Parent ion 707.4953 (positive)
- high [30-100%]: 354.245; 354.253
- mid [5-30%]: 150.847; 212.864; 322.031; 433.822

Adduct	[2M+H]+
Formula	C17H31N5O3
Instrument	Bruker timsTOF Pro 2
Collision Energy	40 eV
Ccs	259.1
